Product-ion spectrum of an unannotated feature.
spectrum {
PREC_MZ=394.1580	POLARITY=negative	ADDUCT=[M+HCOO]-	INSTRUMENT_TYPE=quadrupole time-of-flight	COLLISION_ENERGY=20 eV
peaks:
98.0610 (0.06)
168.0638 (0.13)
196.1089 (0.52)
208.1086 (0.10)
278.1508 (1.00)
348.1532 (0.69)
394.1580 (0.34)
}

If [M+HCOO]- is correct, the neutral compound is 394.1580 - 44.9982 = 349.1598 Da.
Elemental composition C15H22F3N3O3 (-4.4 ppm, RDBE 5), picked from 51 formulas within 10 ppm.
What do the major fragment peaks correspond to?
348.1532 C15H21F3N3O3-, loss of formic acid from the adduct (CH2O2)
278.1508 C14H20N3O3-, loss of C2H3F3O2
208.1086 C10H14N3O2-, loss of C6H9F3O3
196.1089 C9H14N3O2-, loss of C7H9F3O3
168.0638 C6H9F3NO-, loss of C10H14N2O4
98.0610 C5H8NO-, loss of C11H15F3N2O4
Q: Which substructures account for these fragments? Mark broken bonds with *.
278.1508 *C1(O)CCN(C(=O)NCCCc2c(C)noc2C)CC1
196.1089 *N(*)C(=O)NCCCc1c(C)noc1C
168.0638 *N1CCC(O)(C(F)(F)F)CC1
98.0610 *c1c(C)noc1C
We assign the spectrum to N-[3-(3,5-dimethyl-1,2-oxazol-4-yl)propyl]-4-hydroxy-4-(trifluoromethyl)piperidine-1-carboxamide, formula C15H22F3N3O3, SMILES Cc1noc(C)c1CCCNC(=O)N1CCC(O)(C(F)(F)F)CC1.
